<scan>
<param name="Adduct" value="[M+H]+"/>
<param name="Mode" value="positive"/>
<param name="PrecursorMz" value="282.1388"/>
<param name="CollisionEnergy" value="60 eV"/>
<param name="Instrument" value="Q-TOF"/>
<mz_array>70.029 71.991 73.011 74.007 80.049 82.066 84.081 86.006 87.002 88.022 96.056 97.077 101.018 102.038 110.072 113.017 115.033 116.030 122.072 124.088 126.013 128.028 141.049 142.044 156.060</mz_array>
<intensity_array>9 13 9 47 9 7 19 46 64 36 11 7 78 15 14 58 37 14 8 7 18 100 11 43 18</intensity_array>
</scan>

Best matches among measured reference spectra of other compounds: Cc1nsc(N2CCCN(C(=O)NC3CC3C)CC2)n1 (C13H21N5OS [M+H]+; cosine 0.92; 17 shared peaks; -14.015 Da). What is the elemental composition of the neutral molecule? C12H19N5OS. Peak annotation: 142.044 C5H8N3S+; 128.028 C4H6N3S+; 113.017 C4H5N2S+; 101.018 C3H5N2S+; 87.002 C2H3N2S+. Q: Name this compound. N-cyclopropyl-4-(3-methyl-1,2,4-thiadiazol-5-yl)-1,4-diazepane-1-carboxamide. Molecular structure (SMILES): Cc1nsc(N2CCCN(C(=O)NC3CC3)CC2)n1.
